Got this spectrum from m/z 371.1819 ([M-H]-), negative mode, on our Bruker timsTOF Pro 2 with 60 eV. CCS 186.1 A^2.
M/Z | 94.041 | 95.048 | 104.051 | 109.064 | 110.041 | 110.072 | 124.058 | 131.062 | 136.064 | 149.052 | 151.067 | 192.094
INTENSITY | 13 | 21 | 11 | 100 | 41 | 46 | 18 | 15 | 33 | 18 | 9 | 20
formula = C16H23F3N6O
smiles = c1(C2COCCN2Cc2n[nH]c(CC)n2)c(C)nn(CC(F)(F)F)c1C
